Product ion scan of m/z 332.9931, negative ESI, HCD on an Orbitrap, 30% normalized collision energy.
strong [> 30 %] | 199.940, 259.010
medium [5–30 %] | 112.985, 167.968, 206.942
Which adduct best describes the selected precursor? [M-H]-. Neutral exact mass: 334.0001. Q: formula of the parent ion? C15H10ClN2OS2-. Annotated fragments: 199.940 C7H3ClNS2-, 167.968 C7H3ClNS-. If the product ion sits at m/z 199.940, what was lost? C8H7NO. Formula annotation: C15H11ClN2OS2. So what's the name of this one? 2-[(5-chloro-1,3-benzothiazol-2-yl)sulfanyl]-N-phenylacetamide. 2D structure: O=C(CSc1nc2cc(Cl)ccc2s1)Nc1ccccc1.
